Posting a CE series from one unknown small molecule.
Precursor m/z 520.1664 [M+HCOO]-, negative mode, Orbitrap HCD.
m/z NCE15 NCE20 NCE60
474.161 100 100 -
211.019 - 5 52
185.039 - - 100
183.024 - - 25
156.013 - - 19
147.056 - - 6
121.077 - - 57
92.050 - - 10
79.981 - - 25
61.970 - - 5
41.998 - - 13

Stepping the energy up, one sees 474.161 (C25H24N5O3S-) lose its lead to 185.039 (C7H9N2O2S-).
{"fragments": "474.161 C25H24N5O3S-; 185.039 C7H9N2O2S-; 183.024 C7H7N2O2S-; 156.013 C6H6NO2S-; 121.077 C7H9N2-; 79.981 H2NO2S-; 41.998 CNO-", "formula": "C25H25N5O3S", "smiles": "NS(=O)(=O)c1cccc(CNC(=O)NCc2cn(Cc3ccccc3)nc2-c2ccccc2)c1"}
